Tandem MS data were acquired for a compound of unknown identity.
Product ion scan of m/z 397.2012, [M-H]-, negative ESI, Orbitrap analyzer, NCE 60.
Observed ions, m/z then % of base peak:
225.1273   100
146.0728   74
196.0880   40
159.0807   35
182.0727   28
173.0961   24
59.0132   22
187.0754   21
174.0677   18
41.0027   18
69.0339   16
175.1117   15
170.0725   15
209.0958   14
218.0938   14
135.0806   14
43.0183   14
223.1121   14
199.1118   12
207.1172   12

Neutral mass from [M-H]-: 397.2012 + 1.0073 = 398.2085 Da.
Neutral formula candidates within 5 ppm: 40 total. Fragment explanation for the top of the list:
C18H31N4O4P +0.5 ppm, 92%
C24H30O5 -2.1 ppm, 100%
C22H29F3O3 +4.0 ppm, 92%
C11H28FN10O3P +4.3 ppm, 93%
C20H26N6O3 +4.6 ppm, 100%
Equal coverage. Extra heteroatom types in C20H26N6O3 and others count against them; C24H30O5 stands (-2.1 ppm, RDBE 10).
The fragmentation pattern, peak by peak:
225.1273 C16H17O-, loss of C8H12O4
196.0880 C14H12O-, loss of C10H17O4
182.0727 C13H10O-, loss of C11H19O4
173.0961 C12H13O-, loss of C12H16O4
159.0807 C11H11O-, loss of C13H18O4
146.0728 C10H10O-, loss of C14H19O4
59.0132 C2H3O2-, loss of C22H26O3; acetate or sugar cross-ring ion
Possible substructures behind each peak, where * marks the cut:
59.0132 *CC(=O)O
Conclusion: beraprost, C24H30O5, CC#CCC(C)C(O)C=CC1C(O)CC2Oc3c(CCCC(=O)O)cccc3C21.
What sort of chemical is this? Lipids and lipid-like molecules > Fatty Acyls > Fatty alcohols
